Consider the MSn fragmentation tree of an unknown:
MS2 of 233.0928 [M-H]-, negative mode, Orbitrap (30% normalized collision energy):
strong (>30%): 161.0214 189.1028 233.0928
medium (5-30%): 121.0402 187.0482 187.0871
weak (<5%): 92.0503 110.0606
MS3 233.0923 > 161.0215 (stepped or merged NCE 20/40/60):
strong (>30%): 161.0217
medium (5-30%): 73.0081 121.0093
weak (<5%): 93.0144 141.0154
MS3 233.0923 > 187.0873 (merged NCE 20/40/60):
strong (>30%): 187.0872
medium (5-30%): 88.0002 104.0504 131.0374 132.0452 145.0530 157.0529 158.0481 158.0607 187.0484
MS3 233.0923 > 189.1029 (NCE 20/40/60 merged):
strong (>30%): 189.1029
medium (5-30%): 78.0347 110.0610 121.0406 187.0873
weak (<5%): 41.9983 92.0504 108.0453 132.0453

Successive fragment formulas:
C12H13N2O3- -(CH2O2)-> C11H11N2O-
C12H13N2O3- -(CO2)-> C11H13N2O-
1. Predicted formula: C12H14N2O3
2. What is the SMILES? O=C(O)C1CCN(C(=O)c2cccnc2)CC1
